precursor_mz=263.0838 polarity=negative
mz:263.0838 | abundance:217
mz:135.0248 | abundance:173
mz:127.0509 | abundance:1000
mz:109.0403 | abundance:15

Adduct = [M-H]-
Neutral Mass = 264.0910
Formula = C13H13FN2O3
Precursor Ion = C13H12FN2O3-
Fragments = 135.0248 C8H4FO-, 127.0509 C5H7N2O2-
Smiles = O=C1CCC(NC(=O)Cc2ccc(F)cc2)C(=O)N1
Instrument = Orbitrap ID-X
Collision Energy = 15% (normalized)
